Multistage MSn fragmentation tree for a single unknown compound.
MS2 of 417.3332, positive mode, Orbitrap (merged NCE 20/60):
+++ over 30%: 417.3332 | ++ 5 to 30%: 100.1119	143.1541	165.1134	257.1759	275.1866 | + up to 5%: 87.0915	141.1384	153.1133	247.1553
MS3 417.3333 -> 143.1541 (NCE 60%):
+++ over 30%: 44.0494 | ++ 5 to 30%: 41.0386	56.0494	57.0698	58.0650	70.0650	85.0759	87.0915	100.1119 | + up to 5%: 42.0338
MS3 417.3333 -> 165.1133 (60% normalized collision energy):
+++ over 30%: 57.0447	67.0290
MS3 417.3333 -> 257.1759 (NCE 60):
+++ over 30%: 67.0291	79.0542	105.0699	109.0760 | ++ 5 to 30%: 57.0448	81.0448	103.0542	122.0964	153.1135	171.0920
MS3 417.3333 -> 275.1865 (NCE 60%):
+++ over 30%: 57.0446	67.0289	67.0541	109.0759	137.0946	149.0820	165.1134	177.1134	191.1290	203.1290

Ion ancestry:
C23H41N6O+ -(C15H22N4O)-> C8H19N2+
C23H41N6O+ -(C15H28N2O)-> C8H13N4+
C23H41N6O+ -(C8H20N2O)-> C15H21N4+
C23H41N6O+ -(C8H18N2)-> C15H23N4O+
Adduct: [M+H]+
Formula: C23H40N6O
Smiles: CCCCN1CCN(C(=O)CCC2CCN(c3cc(NCCC)ncn3)CC2)CC1
Name: 1-(4-BUTYLPIPERAZIN-1-YL)-3-{1-[6-(PROPYLAMINO)PYRIMIDIN-4-YL]PIPERIDIN-4-YL}PROPAN-1-ONE
